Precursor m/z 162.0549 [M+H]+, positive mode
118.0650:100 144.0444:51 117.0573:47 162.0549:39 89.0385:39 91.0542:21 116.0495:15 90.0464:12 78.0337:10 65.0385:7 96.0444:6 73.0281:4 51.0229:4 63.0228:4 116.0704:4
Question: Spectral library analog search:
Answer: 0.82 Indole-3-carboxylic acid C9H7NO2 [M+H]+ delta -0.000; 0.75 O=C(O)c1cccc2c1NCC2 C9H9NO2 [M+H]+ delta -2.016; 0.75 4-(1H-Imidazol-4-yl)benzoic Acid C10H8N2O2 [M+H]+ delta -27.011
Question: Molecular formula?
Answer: C9H7NO2
Question: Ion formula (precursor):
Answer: C9H8NO2+
Question: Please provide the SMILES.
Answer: O=C(O)c1ccn2ccccc12
Question: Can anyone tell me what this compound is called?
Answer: Indolizine-1-carboxylic acid
Question: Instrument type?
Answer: Orbitrap ID-X, MSn scans merged into one pseudo-MS2
Question: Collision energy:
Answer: stepped or merged NCE 20/30/40/60
